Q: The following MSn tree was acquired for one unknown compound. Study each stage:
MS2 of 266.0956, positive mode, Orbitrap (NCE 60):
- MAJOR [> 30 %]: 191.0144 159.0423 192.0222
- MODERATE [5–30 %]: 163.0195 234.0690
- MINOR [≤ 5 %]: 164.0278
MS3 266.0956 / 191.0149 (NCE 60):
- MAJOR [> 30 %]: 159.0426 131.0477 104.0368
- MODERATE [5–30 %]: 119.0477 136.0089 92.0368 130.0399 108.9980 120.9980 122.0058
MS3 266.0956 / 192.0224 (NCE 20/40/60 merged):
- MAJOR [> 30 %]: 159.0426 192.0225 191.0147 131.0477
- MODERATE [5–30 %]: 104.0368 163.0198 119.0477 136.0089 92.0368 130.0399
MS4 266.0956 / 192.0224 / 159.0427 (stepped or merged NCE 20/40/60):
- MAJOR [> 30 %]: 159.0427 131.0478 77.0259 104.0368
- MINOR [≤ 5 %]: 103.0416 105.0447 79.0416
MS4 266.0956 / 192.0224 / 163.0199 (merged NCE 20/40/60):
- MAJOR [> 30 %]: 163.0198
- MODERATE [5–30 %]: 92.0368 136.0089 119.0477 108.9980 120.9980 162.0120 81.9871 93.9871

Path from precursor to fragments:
C12H16N3O2S+, minus C4H11O gives C8H5N3OS+
C12H16N3O2S+, minus C4H10O gives C8H6N3OS+, minus HS gives C8H5N3O+
C12H16N3O2S+, minus C4H10O gives C8H6N3OS+, minus CHO gives C7H5N3S+
Question: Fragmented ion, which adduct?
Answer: [M+H]+
Question: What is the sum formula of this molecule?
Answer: C12H15N3O2S
Question: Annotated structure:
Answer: O(C)C(=O)Nc1nc2ccc(SCCC)cc2[nH]1
Question: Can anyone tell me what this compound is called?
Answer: albendazole
